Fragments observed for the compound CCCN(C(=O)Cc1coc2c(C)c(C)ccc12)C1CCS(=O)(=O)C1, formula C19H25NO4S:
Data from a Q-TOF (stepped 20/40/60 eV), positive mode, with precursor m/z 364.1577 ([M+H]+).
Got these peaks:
	91.055 | 6
	115.055 | 3
	116.062 | 5
	131.086 | 4
	159.081 | 100
	178.091 | 8
	364.159 | 3
CCS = 186.9
